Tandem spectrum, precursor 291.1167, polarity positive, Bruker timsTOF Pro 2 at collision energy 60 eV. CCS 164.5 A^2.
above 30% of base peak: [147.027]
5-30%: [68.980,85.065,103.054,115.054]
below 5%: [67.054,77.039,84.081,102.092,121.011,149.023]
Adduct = [M+H]+
Formula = C15H18N2O2S
Smiles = c1cccc2c(CNC(=O)NCC3CCCO3)csc12
Name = 1-[(1-benzothiophen-3-yl)methyl]-3-[(oxolan-2-yl)methyl]urea
